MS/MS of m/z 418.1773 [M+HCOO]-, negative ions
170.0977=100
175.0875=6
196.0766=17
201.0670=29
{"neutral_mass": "373.1790", "candidate_formulas": "C23H23N3O2 (+0.2 ppm), C15H27N5O4S (+1.9 ppm), C17H29Cl2N5 (-2.4 ppm); 66 CHNOPSFCl formulas within 10 ppm", "formula": "C23H23N3O2", "fragments": "201.0670 C11H9N2O2-, 196.0766 C13H10NO-, 175.0875 C10H11N2O-, 170.0977 C12H12N-", "smiles": "Cc1nc2ccccc2c(C)c1CC(=O)N1Cc2ccccc2CC1C(N)=O", "instrument": "Bruker timsTOF Pro 2", "collision_energy": "40 eV", "ccs": "204.5"}
